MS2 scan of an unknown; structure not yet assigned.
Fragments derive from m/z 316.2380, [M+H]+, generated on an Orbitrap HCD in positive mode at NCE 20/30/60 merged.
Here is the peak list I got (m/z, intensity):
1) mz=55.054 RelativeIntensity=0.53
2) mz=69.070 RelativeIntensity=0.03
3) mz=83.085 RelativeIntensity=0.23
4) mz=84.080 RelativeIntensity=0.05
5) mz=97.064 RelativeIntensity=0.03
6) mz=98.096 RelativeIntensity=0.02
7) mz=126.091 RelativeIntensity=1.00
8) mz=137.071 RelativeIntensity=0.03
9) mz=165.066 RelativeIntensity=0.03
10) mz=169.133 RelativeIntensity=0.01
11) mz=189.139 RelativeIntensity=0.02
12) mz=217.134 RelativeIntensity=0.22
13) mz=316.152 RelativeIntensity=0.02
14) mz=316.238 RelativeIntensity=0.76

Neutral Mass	315.2311
Precursor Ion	C19H30N3O+
Fragments	126.091 C7H12NO+; 83.085 C6H11+; 55.054 C4H7+
Diagnostic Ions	84.080 = tetrahydropyridinium (piperidine type)
Formula	C19H29N3O
Rdbe	7
Groups	aniline nitrogen, urea, benzene ring, piperidine, piperazine
Smiles	Cc1cccc(N2CCN(C(=O)N3CCC(C)CC3)CC2)c1C
